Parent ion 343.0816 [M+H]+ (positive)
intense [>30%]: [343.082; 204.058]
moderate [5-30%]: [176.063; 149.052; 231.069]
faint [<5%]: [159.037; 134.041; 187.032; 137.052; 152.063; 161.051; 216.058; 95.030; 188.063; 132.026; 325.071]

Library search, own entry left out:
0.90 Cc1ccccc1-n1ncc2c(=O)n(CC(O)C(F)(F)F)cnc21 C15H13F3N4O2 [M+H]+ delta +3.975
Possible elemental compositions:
C10H16ClFN4O6 (+0.2 ppm), C14H10F4N4O2 (+1.0 ppm), C16H16F2O4S (+1.7 ppm); 108 CHNOPSFCl formulas within 10 ppm
State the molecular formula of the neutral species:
C14H10F4N4O2
If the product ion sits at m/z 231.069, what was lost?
C6H2F2
Enter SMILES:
FC(F)(F)C(O)Cn1cnc2c(cnn2-c2ccc(F)cc2)c1=O
Instrument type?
Bruker timsTOF Pro 2
Collision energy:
stepped 20/40/60 eV
Collision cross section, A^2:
172.0
